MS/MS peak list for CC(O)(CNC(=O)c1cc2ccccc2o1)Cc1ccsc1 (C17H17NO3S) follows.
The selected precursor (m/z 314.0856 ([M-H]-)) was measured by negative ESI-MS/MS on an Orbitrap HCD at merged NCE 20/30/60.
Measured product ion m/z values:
strong (>30%): 98.024 117.034 216.066 314.085
medium (5-30%): 41.998 70.029 196.043
weak (<5%): 97.011 296.073
